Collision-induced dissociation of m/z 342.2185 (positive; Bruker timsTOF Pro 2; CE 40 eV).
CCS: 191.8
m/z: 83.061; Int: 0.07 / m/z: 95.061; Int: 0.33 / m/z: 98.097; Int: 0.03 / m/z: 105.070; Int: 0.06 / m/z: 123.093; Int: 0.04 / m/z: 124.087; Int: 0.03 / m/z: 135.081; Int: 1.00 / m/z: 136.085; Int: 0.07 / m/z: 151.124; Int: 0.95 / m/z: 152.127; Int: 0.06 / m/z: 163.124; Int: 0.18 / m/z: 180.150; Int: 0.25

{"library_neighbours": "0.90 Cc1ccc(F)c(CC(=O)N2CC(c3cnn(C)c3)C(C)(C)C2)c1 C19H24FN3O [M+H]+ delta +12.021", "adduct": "[M+H]+", "neutral_mass": "341.2103", "candidate_formulas": "C12H29ClFN7O (+1.8 ppm), C20H27N3O2 (+2.6 ppm), C14H29F2N3O4 (-4.1 ppm), C13H32N3O5P (+9.6 ppm); 29 CHNOPSFCl formulas within 10 ppm", "formula": "C20H27N3O2", "fragments": "151.124 C9H15N2+, 135.081 C9H11O+, 95.061 C5H7N2+", "smiles": "COc1cc(CC(=O)N2CC(c3cnn(C)c3)C(C)(C)C2)ccc1C"}
